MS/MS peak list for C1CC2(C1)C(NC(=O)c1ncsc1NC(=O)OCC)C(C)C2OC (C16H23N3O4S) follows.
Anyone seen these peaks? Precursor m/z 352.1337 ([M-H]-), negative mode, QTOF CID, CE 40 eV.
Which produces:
81.9758 (0.31)(C3NS-) 90.0106 (0.18) 108.9869 (0.49)(C4HN2S-) 122.9892 (1.00) 164.0286 (0.13)(C7H6N3S-) 190.0446 (0.19)(C9H8N3S-) 208.0196 (0.20)(C8H6N3O2S-) 234.0339 (0.20)(C10H8N3O2S-) 235.0411 (0.23) 262.1022 (0.16)(C13H16N3OS-) 278.0602 (0.24)(C12H12N3O3S-) 306.0917 (1.00)(C14H16N3O3S-)
Collision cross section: 184.4
